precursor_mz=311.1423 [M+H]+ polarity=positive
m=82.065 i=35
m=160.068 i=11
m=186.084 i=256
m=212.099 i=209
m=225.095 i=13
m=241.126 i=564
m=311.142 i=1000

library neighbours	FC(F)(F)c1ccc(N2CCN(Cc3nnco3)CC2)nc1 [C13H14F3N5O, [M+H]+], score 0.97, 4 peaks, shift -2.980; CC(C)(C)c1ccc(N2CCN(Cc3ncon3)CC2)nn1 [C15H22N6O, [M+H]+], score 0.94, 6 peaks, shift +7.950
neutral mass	310.1354
candidate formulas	C13H16F2N6O (-1.1 ppm), C15H19F5O (-1.9 ppm), C10H23ClN6OS (+2.5 ppm); 18 CHNOPSFCl formulas within 5 ppm
formula	C13H16F2N6O
name	4-(difluoromethyl)-2-methyl-6-{4-[(1,2,4-oxadiazol-3-yl)methyl]piperazin-1-yl}pyrimidine
smiles	Cc1nc(C(F)F)cc(N2CCN(Cc3ncon3)CC2)n1
instrument	Orbitrap ID-X
collision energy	20% (normalized)
